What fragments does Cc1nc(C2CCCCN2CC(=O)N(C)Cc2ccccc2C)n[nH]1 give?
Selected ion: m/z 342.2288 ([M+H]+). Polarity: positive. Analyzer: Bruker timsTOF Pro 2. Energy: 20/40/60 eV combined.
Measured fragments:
strong (>30%): 179.1301 342.2289
medium (5-30%): 96.0814 105.0705 136.0878 150.1035 259.1814
weak (<5%): 136.1127 148.0882 162.1036
Ion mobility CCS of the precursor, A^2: 183.0
